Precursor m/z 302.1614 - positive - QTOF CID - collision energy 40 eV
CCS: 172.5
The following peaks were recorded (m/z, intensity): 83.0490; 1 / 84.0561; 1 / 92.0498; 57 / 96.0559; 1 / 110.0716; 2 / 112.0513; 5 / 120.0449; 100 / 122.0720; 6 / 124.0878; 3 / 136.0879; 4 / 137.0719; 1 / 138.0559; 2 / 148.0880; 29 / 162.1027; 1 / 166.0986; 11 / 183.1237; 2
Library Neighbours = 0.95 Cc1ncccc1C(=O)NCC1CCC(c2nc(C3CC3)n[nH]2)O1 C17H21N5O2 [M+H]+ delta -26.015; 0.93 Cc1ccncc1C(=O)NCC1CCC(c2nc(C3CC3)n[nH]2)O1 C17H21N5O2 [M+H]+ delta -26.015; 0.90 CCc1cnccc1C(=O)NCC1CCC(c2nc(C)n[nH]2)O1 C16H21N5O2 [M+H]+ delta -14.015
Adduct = [M+H]+
Neutral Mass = 301.1539
Formula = C15H19N5O2
Precursor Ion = C15H20N5O2+
Fragments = 166.0986 C8H12N3O+, 148.0880 C8H10N3+, 122.0720 C6H8N3+, 120.0449 C7H6NO+, 92.0498 C6H6N+
Smiles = Cc1n[nH]c(C2CCC(CNC(=O)c3cnccc3C)O2)n1
